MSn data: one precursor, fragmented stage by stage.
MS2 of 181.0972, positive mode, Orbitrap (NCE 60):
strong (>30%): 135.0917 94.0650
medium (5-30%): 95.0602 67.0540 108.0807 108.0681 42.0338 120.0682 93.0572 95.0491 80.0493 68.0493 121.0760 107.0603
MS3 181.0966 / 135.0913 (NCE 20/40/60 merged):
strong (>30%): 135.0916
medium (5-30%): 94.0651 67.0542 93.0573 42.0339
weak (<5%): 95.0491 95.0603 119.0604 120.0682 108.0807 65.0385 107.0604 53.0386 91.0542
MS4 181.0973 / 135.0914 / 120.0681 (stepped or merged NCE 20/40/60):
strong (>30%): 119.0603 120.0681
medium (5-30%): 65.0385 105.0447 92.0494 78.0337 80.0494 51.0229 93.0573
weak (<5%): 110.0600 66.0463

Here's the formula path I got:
C9H13N2O2+, minus CH2O2 gives C8H11N2+, minus CH3 gives C7H8N2+
adduct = [M+H]+
formula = C9H12N2O2
smiles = Cn1cc2c(n1)CCCC2C(=O)O
